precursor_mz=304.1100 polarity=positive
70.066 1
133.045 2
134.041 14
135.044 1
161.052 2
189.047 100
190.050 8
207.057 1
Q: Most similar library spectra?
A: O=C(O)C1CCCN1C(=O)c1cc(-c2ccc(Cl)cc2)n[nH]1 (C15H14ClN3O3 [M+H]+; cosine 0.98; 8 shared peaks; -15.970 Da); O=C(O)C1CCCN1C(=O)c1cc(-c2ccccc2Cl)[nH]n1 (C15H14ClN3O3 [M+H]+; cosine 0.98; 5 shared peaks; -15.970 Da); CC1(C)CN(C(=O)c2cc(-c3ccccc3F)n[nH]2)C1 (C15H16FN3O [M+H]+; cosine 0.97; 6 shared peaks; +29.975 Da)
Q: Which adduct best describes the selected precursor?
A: [M+H]+
Q: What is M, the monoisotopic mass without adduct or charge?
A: 303.1019
Q: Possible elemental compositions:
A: C8H20ClFN5O2P (0.0 ppm), C15H14FN3O3 (+2.7 ppm), C10H23ClFN3S2 (+7.0 ppm); 46 CHNOPSFCl formulas within 10 ppm
Q: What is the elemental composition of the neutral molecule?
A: C15H14FN3O3
Q: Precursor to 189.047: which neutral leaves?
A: C5H9NO2
Q: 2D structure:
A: O=C(O)C1CCCN1C(=O)c1cc(-c2ccc(F)cc2)[nH]n1
Q: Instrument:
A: Bruker timsTOF Pro 2
Q: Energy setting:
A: 40 eV
Q: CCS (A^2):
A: 169.6
